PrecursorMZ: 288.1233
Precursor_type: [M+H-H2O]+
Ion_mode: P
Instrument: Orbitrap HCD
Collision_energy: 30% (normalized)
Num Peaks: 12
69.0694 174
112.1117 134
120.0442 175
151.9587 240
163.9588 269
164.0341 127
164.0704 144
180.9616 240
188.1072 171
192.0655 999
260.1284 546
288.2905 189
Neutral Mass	305.1263
Candidate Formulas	C12H15F4N5 (+0.8 ppm), C16H19NO5 (+0.9 ppm), C9H19N7O3S (-1.4 ppm), C17H23NS2 (-2.0 ppm); 15 CHNOPSFCl formulas within 5 ppm
Formula	C16H19NO5
Neutral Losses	CO (carbon monoxide) to 260.1284
Groups	carboxylic acid, ester, amide, benzene ring
Smiles	C1C(C(=O)O)CCC1C(=O)Nc1ccc(C(=O)OCC)cc1
